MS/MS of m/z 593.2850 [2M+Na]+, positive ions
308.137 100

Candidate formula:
C16H19N3O2
Instrument:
Bruker timsTOF Pro 2
Energy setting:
20 eV
Collision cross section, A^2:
242.9
